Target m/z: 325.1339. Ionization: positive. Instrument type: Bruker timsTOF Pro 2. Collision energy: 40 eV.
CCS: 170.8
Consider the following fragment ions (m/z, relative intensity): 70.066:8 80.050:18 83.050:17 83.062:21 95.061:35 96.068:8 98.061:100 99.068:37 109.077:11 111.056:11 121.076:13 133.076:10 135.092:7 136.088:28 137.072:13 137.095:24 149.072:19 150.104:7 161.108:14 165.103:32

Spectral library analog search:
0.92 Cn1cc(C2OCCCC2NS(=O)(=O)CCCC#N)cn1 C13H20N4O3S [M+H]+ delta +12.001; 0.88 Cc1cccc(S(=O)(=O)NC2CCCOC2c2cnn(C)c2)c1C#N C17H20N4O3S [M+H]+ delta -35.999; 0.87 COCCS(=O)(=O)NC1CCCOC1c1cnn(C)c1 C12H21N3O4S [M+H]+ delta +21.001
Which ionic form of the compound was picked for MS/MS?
[M+H]+
Anyone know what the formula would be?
C14H20N4O3S
Functional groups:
nitrile, sulfonamide, pyrazole
Give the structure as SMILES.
Cn1cc(C2OCCCC2NS(=O)(=O)CC2(C#N)CC2)cn1
